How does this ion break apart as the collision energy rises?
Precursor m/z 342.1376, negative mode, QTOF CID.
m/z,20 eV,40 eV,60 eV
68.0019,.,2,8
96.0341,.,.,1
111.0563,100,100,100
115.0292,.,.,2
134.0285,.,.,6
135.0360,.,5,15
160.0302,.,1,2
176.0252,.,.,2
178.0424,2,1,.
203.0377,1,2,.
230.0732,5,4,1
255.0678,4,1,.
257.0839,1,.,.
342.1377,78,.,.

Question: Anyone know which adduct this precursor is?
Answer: [M-H]-
Question: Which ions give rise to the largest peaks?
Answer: 135.0360 C7H4FN2-, 111.0563 C5H7N2O-
Question: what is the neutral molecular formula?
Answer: C17H18FN5O2
Question: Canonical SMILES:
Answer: CC(C)c1nc(C2CCCN2C(=O)c2cc(F)cc3[nH]cnc23)no1
